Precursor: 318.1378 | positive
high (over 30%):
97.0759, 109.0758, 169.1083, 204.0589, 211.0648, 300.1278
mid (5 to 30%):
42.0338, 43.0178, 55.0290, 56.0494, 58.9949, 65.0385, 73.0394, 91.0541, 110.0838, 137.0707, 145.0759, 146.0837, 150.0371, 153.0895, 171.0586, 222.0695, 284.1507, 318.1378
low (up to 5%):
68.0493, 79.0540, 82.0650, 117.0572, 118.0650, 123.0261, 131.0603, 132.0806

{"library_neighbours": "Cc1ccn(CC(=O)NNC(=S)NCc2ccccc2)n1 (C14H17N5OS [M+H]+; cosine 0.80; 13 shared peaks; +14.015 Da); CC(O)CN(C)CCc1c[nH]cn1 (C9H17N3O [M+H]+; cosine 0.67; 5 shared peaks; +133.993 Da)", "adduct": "[M+H]+", "neutral_mass": "317.1310", "formula": "C15H19N5OS", "smiles": "Cc1cccc(NC(=S)NNC(=O)Cn2nc(C)cc2C)c1", "name": "2-[(3,5-dimethyl-1H-pyrazol-1-yl)acetyl]-N-(3-methylphenyl)hydrazinecarbothioamide", "instrument": "Orbitrap ID-X, MSn scans merged into one pseudo-MS2", "collision_energy": "merged NCE 15/20/40/60"}
